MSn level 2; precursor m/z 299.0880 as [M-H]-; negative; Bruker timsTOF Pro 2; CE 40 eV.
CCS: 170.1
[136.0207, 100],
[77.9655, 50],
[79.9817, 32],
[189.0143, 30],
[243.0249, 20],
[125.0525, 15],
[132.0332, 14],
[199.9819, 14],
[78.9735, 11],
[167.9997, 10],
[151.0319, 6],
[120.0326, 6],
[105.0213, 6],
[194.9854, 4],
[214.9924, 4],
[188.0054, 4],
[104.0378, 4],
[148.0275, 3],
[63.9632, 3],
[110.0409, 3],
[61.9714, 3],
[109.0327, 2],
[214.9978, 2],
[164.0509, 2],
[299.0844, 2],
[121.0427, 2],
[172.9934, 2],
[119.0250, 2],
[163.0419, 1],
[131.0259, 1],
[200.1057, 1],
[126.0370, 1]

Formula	C13H17FN2O3S
Smiles	C=C(C)CC(C)C(=O)Nc1ccc(F)c(S(N)(=O)=O)c1
